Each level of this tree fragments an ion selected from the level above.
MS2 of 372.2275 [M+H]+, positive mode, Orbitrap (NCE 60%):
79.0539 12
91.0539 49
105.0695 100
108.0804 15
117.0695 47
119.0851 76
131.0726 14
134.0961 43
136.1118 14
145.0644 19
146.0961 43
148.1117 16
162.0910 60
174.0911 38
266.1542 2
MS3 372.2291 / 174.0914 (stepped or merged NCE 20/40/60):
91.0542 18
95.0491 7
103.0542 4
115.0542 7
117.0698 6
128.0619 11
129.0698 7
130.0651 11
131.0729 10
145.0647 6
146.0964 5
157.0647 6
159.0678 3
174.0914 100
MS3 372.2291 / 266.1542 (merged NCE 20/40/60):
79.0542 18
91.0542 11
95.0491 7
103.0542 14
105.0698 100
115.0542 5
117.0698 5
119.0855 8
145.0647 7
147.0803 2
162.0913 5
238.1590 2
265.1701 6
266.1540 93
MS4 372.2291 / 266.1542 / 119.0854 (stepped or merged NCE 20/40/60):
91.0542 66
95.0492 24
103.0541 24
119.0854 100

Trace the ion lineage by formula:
C21H30N3O3+, minus C10H18N2O2 gives C11H12NO+
C21H30N3O3+, minus C3H10N2O2 gives C18H20NO+
1. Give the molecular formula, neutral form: C21H29N3O3
2. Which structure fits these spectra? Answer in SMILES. CC(=O)NCC12CC(C(=O)NCCc3ccccc3)(C1)C1(CCNCC1)O2
